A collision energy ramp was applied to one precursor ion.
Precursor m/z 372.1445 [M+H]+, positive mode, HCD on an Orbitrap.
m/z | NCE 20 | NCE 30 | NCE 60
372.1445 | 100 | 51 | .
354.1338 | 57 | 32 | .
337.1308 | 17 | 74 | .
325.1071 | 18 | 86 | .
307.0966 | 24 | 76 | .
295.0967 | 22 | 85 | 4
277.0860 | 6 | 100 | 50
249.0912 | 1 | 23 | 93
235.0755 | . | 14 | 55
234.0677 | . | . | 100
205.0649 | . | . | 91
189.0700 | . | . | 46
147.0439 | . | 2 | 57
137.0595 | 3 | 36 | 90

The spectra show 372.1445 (C20H22NO6+) as the strongest signal at low energy, with 234.0677 (C16H10O2+) taking its place at high energy.
1. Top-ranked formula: C20H21NO6
2. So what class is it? Organoheterocyclic compounds / Tetrahydroisoquinolines
3. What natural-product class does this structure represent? Alkaloids / Tyrosine alkaloids
4. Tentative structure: COc1cc2c(cc1O)C1(Cc3ccc4c(c3C1O)OCO4)[N+](C)([O-])CC2
5. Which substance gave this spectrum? Fumaritine N-oxide
